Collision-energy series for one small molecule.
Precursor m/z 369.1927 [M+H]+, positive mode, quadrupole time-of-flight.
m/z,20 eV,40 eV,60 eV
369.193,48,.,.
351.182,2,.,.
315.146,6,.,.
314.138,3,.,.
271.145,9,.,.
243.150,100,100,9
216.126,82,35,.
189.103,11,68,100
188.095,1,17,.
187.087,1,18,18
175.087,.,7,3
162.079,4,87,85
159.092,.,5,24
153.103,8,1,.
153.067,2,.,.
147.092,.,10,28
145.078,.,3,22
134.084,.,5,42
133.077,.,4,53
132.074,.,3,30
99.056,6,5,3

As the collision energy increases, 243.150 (C15H19N2O+) gives way to 189.103 (C11H13N2O+) as the dominant ion.
{"fragments": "243.150 C15H19N2O+; 216.126 C13H16N2O+; 189.103 C11H13N2O+; 188.095 C11H12N2O+; 187.087 C11H11N2O+; 162.079 C9H10N2O+; 159.092 C10H11N2+; 147.092 C9H11N2+", "formula": "C20H24N4O3", "smiles": "Cc1cc(NC(=O)C(C)Nc2ccc3c(c2)CCC(=O)N3CC2CC2)no1", "name": "2-{[1-(cyclopropylmethyl)-2-oxo-1,2,3,4-tetrahydroquinolin-6-yl]amino}-N-(5-methyl-1,2-oxazol-3-yl)propanamide"}
